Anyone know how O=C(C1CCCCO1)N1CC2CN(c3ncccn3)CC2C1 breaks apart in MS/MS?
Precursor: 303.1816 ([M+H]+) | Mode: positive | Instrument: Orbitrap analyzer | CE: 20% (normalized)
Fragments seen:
- 85.065	12
- 140.107	2
- 191.129	19
- 275.187	2
- 285.171	3
- 303.182	100
